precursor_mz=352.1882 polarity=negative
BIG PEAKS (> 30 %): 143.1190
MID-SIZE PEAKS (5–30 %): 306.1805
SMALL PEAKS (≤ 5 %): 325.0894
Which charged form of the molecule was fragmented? [M+HCOO]-
Formula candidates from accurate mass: C16H25N3O3 (+1.3 ppm), C11H26ClN7O (+4.1 ppm), C14H22FN7 (-6.8 ppm); 14 CHNOPSFCl formulas within 10 ppm
What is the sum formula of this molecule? C16H25N3O3
Composition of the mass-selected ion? C17H26N3O5-
Output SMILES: CNC(=O)C(CC(C)C)NC(=O)NCc1ccccc1OC
What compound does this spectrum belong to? 2-({[(2-methoxyphenyl)methyl]carbamoyl}amino)-N,4-dimethylpentanamide
Instrument: Bruker timsTOF Pro 2
Energy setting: 20/40/60 eV combined
Collision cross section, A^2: 186.6
